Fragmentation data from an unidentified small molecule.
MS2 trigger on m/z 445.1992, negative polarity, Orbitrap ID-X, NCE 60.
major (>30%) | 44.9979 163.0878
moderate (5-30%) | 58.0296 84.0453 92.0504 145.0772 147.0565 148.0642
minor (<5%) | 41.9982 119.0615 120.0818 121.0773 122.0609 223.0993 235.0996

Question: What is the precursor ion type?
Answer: [M+HCOO]-
Question: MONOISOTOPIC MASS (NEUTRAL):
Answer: 400.2012
Question: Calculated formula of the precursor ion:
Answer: C24H25N6O3-
Question: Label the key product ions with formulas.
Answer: 163.0878 C9H11N2O-, 148.0642 C8H8N2O-, 147.0565 C8H7N2O-, 145.0772 C9H9N2-, 92.0504 C6H6N-, 84.0453 C4H6NO-, 58.0296 C2H4NO-, 41.9982 CNO-
Question: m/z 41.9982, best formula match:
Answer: CNO-
Question: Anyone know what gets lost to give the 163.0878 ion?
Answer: C15H14N4O2
Question: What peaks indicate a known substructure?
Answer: 41.9982 = cyanate
Question: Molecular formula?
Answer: C23H24N6O
Question: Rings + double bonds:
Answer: 15
Question: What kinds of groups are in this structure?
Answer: amide; benzene ring; pyridine; imidazole
Question: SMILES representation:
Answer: c1cc(-c2nc3cnccn3c2NCCC(=O)NC(C)c2ccccn2)ccc1C
